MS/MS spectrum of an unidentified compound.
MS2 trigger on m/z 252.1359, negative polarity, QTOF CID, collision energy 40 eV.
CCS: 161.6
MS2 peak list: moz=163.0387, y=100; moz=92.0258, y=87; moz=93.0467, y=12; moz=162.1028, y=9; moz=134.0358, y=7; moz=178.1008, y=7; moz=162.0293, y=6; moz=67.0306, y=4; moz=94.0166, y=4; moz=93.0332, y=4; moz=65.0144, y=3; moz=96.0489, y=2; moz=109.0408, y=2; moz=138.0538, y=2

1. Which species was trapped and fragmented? [M-H]-
2. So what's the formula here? C12H19N3O3
3. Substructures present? ester, amide, pyrazole
4. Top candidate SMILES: CCOC(=O)C(C)(NC(=O)c1cc[nH]n1)C(C)C
5. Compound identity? ethyl 2,3-dimethyl-2-[(1H-pyrazol-3-yl)formamido]butanoate
